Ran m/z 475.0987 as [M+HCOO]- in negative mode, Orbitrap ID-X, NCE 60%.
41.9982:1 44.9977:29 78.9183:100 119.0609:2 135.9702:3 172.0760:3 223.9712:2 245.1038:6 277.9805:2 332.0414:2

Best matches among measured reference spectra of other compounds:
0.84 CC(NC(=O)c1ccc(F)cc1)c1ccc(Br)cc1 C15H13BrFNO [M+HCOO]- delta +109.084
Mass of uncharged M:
430.1004
Assigned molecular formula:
C20H23BrN4O2
What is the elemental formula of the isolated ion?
C21H24BrN4O4-
Which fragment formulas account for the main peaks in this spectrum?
245.1038 C12H13N4O2-, 172.0760 C11H10NO-, 78.9183 Br-
Rings/DBs:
11
SMILES:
c1cc(C(=O)N2CCCC2C(=O)NCc2cnc3n2CCCC3)ccc1Br
